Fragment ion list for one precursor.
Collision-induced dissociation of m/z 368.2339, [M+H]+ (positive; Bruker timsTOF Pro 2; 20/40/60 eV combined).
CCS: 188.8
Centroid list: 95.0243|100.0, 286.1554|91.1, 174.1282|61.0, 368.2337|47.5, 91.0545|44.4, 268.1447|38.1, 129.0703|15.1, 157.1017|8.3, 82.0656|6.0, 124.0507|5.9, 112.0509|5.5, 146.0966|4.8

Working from [M+H]+: M = 368.2339 - 1.0073 = 367.2266 Da.
Candidates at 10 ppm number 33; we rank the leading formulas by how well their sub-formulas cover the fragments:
C22H29N3O2 +1.8 ppm, 100%
C17H30ClN7 +4.1 ppm, 97%
C15H26FN9O +6.0 ppm, 76%
Best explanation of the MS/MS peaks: C22H29N3O2 (+1.8 ppm, RDBE 10).
Sub-formulas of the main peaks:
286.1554 C16H20N3O2+, loss of C6H10
268.1447 C16H18N3O+, loss of C6H12O
174.1282 C12H16N+, loss of C10H14N2O2
157.1017 C12H13+, loss of C10H17N3O2
129.0703 C10H9+, loss of C12H21N3O2
95.0243 C4H3N2O+, loss of C18H27NO
91.0545 C7H7+, loss of C15H23N3O2
The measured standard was [1-(1-cyclohexyl-1H-pyrazole-3-carbonyl)-3-phenylpiperidin-3-yl]methanol (C22H29N3O2), SMILES O=C(c1ccn(C2CCCCC2)n1)N1CCCC(CO)(c2ccccc2)C1.
